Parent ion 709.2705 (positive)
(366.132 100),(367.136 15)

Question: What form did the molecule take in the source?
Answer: [2M+Na]+
Question: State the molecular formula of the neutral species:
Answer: C19H21NO5
Question: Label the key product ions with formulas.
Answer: 366.132 C19H21NNaO5+
Question: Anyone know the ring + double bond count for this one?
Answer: 10
Question: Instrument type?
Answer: Bruker timsTOF Pro 2
Question: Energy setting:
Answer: 20 eV
Question: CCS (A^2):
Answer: 252.4
